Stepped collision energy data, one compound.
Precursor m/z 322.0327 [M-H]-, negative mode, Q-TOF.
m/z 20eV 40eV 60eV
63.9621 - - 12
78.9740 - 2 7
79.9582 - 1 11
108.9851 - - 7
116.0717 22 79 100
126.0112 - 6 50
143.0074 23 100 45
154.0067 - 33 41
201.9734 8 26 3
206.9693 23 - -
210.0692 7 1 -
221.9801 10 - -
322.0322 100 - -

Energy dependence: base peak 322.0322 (C12H14ClFNO4S-) at low CE -> 116.0717 (C5H10NO2-) at high CE.
Fragment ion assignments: 206.9693 C7H5ClFO2S-; 201.9734 C7H5ClNO2S-; 143.0074 C7H5ClF-; 116.0717 C5H10NO2-; 79.9582 O3S-; 63.9621 O2S-
What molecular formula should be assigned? C12H15ClFNO4S
Structure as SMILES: CC(C)C(NS(=O)(=O)Cc1cc(Cl)ccc1F)C(=O)O
